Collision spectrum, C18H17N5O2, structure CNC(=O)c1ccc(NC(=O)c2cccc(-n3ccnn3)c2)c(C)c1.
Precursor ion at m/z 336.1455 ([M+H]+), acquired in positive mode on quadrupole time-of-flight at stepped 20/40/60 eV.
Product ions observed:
75.023:14% = C6H3+
77.039:3% = C6H5+
89.039:18% = C7H5+
91.054:3% = C7H7+
104.026:3%
107.050:2% = C7H7O+
116.050:54% = C8H6N+
118.066:7% = C8H8N+
134.061:3% = C8H8NO+
135.045:22%
144.045:68% = C9H6NO+
165.070:2%
198.056:2%
227.082:4%
277.097:16%
305.104:100% = C17H13N4O2+
308.140:5%
336.145:3% = C18H18N5O2+
Ion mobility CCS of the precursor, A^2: 174.6
